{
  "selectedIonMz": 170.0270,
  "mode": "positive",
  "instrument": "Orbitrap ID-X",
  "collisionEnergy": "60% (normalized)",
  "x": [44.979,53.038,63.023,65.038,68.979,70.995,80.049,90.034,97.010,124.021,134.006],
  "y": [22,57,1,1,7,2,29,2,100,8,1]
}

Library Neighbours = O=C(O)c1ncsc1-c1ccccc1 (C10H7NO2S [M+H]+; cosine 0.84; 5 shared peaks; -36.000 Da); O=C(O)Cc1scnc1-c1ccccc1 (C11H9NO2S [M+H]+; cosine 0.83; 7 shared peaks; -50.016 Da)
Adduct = [M+H]+
Formula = C7H7NO2S
Smiles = O=C(O)c1ncsc1C1CC1
Name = 5-cyclopropyl-1,3-thiazole-4-carboxylic acid
